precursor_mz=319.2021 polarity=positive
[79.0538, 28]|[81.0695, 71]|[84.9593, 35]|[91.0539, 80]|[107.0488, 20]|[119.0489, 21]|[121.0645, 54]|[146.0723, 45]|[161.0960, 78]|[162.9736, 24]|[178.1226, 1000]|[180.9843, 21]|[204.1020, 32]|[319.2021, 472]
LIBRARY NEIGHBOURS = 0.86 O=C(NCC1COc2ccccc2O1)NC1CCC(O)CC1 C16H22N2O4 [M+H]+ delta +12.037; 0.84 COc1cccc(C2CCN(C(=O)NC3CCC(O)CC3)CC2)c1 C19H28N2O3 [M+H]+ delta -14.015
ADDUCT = [M+H]+
CANDIDATE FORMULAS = C18H26N2O3 (+1.5 ppm), C15H27FN2O4 (-2.1 ppm), C16H31O4P (-3.7 ppm); 9 CHNOPSFCl formulas within 5 ppm
FORMULA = C18H26N2O3
FRAGMENTS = 178.1226 C11H16NO+; 161.0960 C11H13O+; 121.0645 C8H9O+; 91.0539 C7H7+; 81.0695 C6H9+
GROUPS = alcohol; methoxy; urea; benzene ring; pyrrolidine
SMILES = COc1ccccc1C1CCN(C(=O)NC2CCC(O)CC2)C1
INSTRUMENT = Orbitrap ID-X
COLLISION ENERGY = stepped or merged NCE 15/20/30/60
